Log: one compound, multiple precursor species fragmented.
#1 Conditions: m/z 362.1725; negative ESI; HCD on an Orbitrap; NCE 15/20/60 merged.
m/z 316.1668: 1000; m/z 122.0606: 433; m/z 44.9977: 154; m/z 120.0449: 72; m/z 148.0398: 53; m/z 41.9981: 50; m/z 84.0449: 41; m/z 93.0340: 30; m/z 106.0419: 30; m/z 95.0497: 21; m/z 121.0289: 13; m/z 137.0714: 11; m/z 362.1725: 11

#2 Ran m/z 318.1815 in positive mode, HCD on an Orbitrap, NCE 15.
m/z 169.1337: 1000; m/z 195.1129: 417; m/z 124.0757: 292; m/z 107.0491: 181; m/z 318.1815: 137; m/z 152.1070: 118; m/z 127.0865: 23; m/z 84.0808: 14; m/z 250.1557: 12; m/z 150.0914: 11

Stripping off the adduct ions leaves 317.1743 from 362.1725 as [M+HCOO]-; 317.1742 from 318.1815 as [M+H]+.
Q: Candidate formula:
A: C17H23N3O3
Q: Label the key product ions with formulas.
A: from the [M+H]+ precursor, 195.1129 C10H15N2O2+, 169.1337 C9H17N2O+, 152.1070 C9H14NO+, 124.0757 C7H10NO+, 107.0491 C7H7O+
Q: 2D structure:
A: O=C(NCc1cccc(O)c1)NC1CCN(C(=O)C2CC2)CC1
